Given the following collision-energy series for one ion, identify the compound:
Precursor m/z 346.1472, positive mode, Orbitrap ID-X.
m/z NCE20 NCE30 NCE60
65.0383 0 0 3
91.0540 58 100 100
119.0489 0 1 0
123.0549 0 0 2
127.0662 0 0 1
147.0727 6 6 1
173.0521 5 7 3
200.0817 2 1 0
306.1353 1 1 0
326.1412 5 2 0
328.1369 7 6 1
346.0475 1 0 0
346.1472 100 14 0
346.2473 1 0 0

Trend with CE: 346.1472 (C17H18F2N5O+) dominant early, 91.0540 (C7H7+) dominant late.
{"adduct": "[M+H]+", "formula": "C17H17F2N5O", "smiles": "Cc1nn(C(F)F)c(C)c1C(=O)Nc1ccn(Cc2ccccc2)n1"}
